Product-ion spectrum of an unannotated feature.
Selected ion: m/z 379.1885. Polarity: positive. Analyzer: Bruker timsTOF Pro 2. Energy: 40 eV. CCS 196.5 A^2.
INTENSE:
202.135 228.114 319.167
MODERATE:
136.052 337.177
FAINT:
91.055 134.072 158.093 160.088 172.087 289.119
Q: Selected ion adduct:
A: [M+H]+
Q: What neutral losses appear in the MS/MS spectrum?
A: C2H2O (ketene) to 337.177
Q: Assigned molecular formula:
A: C20H22N6O2
Q: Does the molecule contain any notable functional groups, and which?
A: amide; benzene ring; pyridine
Q: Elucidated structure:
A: c1cccc(C(C)C)c1-n1nc(C(=O)Nc2ncccc2NC(C)=O)nc1C
Q: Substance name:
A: N-(3-acetamidopyridin-2-yl)-5-methyl-1-[2-(propan-2-yl)phenyl]-1H-1,2,4-triazole-3-carboxamide
